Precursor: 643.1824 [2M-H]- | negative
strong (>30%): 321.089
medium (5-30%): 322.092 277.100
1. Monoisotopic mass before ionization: 322.0954
2. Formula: C18H14N2O4
3. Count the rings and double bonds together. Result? 13
4. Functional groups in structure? carboxylic acid, amide, aniline nitrogen, benzene ring, furan
5. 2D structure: O=C(O)c1coc(C(=O)Nc2ccccc2Nc2ccccc2)c1
6. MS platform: Bruker timsTOF Pro 2
7. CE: 20 eV
8. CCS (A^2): 251.2
